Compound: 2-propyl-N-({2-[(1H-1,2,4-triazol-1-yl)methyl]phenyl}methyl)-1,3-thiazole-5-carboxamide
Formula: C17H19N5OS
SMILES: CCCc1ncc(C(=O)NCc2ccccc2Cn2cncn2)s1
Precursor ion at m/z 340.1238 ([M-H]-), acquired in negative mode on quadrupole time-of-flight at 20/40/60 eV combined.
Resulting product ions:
> 68.0244 | 20
> 126.0339 | 27
> 126.0383 | 100
> 340.1208 | 47
CCS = 209.2
